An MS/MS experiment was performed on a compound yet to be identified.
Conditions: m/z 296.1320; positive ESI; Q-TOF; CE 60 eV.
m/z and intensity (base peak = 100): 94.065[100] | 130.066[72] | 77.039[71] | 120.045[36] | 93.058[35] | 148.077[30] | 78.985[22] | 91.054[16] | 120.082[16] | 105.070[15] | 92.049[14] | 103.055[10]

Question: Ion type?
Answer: [M+H]+
Question: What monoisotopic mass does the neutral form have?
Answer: 295.1242
Question: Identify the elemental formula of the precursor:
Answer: C15H22NO3S+
Question: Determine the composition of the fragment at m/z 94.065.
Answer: C6H8N+
Question: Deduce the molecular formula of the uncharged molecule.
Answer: C15H21NO3S
Question: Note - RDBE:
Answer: 6
Question: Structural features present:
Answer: amide; benzene ring
Question: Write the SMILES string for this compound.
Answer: CC(C(=O)N(c1ccccc1)C1CCCC1)S(C)(=O)=O
Question: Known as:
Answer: N-cyclopentyl-2-methanesulfonyl-N-phenylpropanamide
